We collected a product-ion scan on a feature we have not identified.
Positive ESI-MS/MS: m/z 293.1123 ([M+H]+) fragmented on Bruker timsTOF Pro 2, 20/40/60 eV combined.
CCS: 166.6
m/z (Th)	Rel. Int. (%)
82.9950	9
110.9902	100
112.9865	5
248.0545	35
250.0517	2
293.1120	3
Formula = C15H17FN2OS
Smiles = CN(C)C(CNC(=O)c1ccsc1)c1cccc(F)c1
